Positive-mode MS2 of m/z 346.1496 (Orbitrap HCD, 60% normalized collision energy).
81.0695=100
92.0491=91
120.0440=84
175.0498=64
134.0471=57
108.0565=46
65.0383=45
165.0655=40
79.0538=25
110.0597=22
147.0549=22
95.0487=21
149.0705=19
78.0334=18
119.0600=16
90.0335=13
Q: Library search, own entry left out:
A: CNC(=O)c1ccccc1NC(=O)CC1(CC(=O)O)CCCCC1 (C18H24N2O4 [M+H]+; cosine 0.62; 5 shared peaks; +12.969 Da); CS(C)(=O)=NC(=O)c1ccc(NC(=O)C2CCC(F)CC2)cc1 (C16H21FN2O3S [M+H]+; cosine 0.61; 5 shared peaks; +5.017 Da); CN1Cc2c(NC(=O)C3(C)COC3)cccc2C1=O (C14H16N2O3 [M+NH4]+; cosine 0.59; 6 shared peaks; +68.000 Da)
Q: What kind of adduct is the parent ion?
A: [M+H]+
Q: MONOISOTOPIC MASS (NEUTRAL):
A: 345.1437
Q: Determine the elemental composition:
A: C16H19N5O4
Q: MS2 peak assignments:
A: 120.0440 C7H6NO+, 92.0491 C6H6N+, 81.0695 C6H9+, 79.0538 C6H7+, 65.0383 C5H5+
Q: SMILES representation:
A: C(=O)(O)C1CCC(NC(=O)c2ccc(OC)c(-n3cnnn3)c2)CC1
